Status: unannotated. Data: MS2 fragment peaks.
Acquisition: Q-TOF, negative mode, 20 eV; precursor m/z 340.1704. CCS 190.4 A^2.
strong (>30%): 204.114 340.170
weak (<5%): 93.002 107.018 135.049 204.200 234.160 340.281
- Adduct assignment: [M-H]-
- What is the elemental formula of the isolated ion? C16H26N3O3S-
- Fragmentation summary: 204.114 C11H14N3O-, 93.002 C2H5O2S-
- The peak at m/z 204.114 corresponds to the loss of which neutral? C5H12O2S
- Empirical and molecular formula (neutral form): C16H27N3O3S
- Anyone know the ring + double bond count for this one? 5
- Detected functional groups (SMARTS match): amide; sulfone; pyrazole
- Structure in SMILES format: O=S(=O)(C(C)C)C(C)C(=O)Nc1cc(CC2CCCCC2)n[nH]1
